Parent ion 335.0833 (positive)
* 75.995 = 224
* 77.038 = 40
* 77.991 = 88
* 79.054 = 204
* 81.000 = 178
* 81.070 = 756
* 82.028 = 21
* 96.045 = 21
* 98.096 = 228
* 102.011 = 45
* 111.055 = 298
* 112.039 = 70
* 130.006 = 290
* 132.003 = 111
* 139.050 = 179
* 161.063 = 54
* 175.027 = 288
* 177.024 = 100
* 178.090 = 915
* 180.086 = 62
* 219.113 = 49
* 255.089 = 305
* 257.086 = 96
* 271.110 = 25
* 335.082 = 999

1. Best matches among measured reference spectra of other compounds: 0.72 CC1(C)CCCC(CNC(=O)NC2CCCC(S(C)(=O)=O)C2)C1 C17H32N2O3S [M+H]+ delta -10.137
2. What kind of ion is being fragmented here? [M+H]+
3. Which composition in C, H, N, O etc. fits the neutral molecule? C13H19ClN2O4S
4. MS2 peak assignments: 255.089 C12H16ClN2O2+, 178.090 C7H16NO2S+, 81.070 C6H9+
5. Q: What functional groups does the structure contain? amide, sulfone, aryl chloride
6. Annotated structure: Cc1noc(Cl)c1CC(=O)NC1CCCC(S(C)(=O)=O)C1
7. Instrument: Bruker timsTOF Pro 2
8. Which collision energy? stepped 20/40/60 eV
9. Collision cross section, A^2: 170.9
